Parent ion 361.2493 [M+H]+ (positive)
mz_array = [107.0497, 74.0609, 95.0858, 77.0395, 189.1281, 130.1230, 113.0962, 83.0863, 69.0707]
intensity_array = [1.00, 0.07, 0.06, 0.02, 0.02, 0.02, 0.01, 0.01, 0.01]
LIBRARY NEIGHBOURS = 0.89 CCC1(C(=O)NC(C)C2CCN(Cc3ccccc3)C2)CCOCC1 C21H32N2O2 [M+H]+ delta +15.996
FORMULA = C21H32N2O3
PRECURSOR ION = C21H33N2O3+
FRAGMENTS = 107.0497 C7H7O+; 95.0858 C7H11+; 74.0609 C3H8NO+
DIAGNOSTIC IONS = 107.0497 = hydroxybenzyl, 77.0395 = phenyl
SMILES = C1CC(NC(=O)NCc2ccc(OC3CCCCC3)cc2)CC(C)(C)O1
INSTRUMENT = Bruker timsTOF Pro 2
COLLISION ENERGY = 40 eV
CCS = 196.2
